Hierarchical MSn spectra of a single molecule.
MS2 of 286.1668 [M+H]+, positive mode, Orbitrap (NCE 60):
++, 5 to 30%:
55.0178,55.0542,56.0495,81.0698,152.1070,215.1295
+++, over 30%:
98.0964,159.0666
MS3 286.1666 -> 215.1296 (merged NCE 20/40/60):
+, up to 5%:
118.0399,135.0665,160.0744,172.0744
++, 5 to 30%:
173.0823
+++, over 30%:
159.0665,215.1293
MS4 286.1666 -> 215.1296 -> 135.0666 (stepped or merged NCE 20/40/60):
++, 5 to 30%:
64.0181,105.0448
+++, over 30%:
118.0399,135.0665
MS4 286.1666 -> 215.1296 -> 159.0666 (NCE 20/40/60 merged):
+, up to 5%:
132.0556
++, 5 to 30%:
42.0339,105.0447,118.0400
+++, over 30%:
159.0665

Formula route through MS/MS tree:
C15H20N5O+ -(C3H5NO)-> C12H15N4+ -(C6H8)-> C6H7N4+
C15H20N5O+ -(C3H5NO)-> C12H15N4+ -(C4H8)-> C8H7N4+
Question: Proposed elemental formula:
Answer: C15H19N5O
Question: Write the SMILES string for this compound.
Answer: C=CC(=O)N1CC(Nc2ncnc3[nH]ccc23)CCC1C
